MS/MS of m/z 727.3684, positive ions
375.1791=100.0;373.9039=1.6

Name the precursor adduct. [2M+Na]+. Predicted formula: C20H24N4O2. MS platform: Bruker timsTOF Pro 2. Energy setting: 40 eV. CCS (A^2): 265.3.
